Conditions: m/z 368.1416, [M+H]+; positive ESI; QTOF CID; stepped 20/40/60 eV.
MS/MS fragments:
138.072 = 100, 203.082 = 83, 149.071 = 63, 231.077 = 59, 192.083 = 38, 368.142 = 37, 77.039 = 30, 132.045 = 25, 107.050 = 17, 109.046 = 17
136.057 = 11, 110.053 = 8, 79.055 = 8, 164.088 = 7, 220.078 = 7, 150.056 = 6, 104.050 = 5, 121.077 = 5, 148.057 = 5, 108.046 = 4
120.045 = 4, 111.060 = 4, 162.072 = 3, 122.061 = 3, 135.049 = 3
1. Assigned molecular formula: C20H18FN3O3
2. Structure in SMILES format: Cc1cc(N2CC(c3nc(COc4ccccc4)no3)CC2=O)ccc1F
